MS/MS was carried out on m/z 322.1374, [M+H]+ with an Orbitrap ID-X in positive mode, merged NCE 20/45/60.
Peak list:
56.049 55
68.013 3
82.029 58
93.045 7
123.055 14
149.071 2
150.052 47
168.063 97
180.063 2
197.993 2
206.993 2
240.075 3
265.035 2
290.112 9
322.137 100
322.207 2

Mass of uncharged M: 321.1300. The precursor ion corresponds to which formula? C13H19F3N3O3+. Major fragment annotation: 168.063 C6H9F3NO+; 150.052 C6H7F3N+; 56.049 C3H6N+. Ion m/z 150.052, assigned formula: C6H7F3N+. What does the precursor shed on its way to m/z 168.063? C7H10N2O2. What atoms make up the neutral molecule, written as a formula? C13H18F3N3O3. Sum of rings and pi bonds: 5. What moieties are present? alcohol, methoxy, piperidine, pyrimidine, trifluoromethyl. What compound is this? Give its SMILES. COCc1nc(OC)cc(N2CCC(O)(C(F)(F)F)CC2)n1.
